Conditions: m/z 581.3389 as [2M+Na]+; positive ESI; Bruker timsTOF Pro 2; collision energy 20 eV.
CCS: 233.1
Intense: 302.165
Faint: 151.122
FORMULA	C15H22FN3O
SMILES	CN1CCC(N(C)C(=O)NCc2ccccc2F)CC1
